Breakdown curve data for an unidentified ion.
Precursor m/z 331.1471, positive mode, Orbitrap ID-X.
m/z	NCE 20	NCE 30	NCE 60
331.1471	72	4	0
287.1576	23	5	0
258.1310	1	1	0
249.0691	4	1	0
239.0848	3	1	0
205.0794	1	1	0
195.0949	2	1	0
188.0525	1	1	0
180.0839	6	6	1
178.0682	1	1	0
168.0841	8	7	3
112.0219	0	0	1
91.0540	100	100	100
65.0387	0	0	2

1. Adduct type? [M+H]+
2. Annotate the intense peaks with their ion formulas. 287.1576 C17H23N2S+; 91.0540 C7H7+
3. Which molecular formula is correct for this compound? C18H22N2O2S
4. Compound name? benzyl ((4-cyclohexylthiazol-2-yl)methyl)carbamate
5. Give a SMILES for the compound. O=C(NCc1nc(C2CCCCC2)cs1)OCc1ccccc1
